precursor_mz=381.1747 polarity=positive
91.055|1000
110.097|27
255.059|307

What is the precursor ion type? [M+H]+
Based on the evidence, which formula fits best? C21H24N4OS
Give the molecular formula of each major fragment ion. 255.059 C14H11N2OS+; 91.055 C7H7+
Which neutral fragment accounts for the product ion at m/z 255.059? C7H14N2
Which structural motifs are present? amide; secondary amine; benzene ring; pyrrolidine; thiophene; pyrazole
Structure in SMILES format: Cc1nn(Cc2ccccc2)c2sc(C(=O)NC3CC4CNC(C4)C3)cc12
Instrument: Bruker timsTOF Pro 2
Energy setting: 60 eV
Collision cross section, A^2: 201.1
